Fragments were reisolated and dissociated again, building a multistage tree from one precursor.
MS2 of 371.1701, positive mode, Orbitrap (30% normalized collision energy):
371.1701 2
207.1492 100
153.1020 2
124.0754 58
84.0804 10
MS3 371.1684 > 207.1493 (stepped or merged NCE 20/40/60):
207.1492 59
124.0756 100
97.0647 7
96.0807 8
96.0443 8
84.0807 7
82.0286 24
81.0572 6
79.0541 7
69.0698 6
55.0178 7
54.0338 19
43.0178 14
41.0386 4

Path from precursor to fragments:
C17H22F3N4O2+ -(C5H3F3N2O)-> C12H19N2O+
{"adduct": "[M+H]+", "formula": "C17H21F3N4O2", "smiles": "C(c1ncoc1C(C)C)N1CCC(Oc2nccc(C(F)(F)F)n2)CC1"}
